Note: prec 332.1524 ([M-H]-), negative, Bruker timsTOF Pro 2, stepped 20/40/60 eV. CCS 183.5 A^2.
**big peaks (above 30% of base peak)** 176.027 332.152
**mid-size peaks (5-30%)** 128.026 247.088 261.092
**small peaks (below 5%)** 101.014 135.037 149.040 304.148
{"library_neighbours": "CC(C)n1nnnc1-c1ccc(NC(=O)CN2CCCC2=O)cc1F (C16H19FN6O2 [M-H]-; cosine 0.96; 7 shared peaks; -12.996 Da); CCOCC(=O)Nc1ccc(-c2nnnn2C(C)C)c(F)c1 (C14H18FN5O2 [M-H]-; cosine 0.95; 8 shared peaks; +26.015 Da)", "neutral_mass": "333.1601", "candidate_formulas": "C13H24ClF4N3 (+0.6 ppm), C16H20FN5O2 (-1.3 ppm), C19H19N5O (+2.1 ppm), C14H19F4N5 (+6.1 ppm), C10H22F3N5O4 (-8.1 ppm); 35 CHNOPSFCl formulas within 10 ppm", "formula": "C16H20FN5O2", "smiles": "CC1CCOC1C(=O)Nc1ccc(-c2nnnn2C(C)C)c(F)c1"}
